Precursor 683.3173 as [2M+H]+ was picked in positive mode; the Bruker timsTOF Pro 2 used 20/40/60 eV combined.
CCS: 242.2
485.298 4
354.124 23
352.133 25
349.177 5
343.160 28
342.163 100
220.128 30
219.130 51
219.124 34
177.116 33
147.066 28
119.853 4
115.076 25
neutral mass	341.1540
formula	C19H20FN3O2
smiles	Cc1cncc(C(=O)N2CCCN(C(=O)c3cccc(F)c3)CC2)c1
name	1-(3-fluorobenzoyl)-4-(5-methylpyridine-3-carbonyl)-1,4-diazepane
